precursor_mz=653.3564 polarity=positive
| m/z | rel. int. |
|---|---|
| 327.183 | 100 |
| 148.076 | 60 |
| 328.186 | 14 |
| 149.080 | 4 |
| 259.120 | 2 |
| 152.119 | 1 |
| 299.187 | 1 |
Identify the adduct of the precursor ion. [2M+H]+
Formula: C18H22N4O2
Exercise: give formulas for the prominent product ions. 327.183 C18H23N4O2+; 148.076 C9H10NO+
Structure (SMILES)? O=C(Nc1cnn(C2CCCC2)c1)C1NCCOc2ccccc21
Instrument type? Bruker timsTOF Pro 2
Which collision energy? 20/40/60 eV combined
Collision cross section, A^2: 260.5
